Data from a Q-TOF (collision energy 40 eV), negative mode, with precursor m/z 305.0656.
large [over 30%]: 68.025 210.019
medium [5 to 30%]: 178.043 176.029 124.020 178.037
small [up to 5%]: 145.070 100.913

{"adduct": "[M-H]-", "formula": "C12H14N6S2", "fragments": "178.043 C8H8N3S-, 176.029 C8H6N3S-, 68.025 C2H2N3-", "rdbe": "9", "smiles": "Cc1sc2nc(SCCn3cncn3)nc(N)c2c1C"}
